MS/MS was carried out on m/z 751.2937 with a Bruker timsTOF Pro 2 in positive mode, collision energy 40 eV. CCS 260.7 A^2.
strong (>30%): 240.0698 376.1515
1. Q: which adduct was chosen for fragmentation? [2M+H]+
2. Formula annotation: C16H23F2N3O3S
